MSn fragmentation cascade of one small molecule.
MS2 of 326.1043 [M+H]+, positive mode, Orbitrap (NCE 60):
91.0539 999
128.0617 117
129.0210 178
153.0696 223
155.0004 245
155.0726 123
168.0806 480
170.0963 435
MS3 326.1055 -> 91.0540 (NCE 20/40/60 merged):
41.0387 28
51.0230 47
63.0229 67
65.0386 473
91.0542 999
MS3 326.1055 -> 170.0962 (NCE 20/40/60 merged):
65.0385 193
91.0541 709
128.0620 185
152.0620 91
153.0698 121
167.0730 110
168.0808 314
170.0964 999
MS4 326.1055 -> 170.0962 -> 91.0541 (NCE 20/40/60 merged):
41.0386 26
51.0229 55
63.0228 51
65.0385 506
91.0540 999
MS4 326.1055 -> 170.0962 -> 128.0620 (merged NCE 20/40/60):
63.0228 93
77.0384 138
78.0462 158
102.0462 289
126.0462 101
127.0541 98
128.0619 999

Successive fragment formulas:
C18H17ClN3O+ -(C11H10ClN3O)-> C7H7+
C18H17ClN3O+ -(C6H5ClN2O)-> C12H12N+ -(C5H5N)-> C7H7+
C18H17ClN3O+ -(C6H5ClN2O)-> C12H12N+ -(C2H4N)-> C10H8+
Q: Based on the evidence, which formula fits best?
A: C18H16ClN3O
Q: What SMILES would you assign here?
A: O=C(Nc1ccc(Cl)nc1)C(Cc1ccccc1)n1cccc1
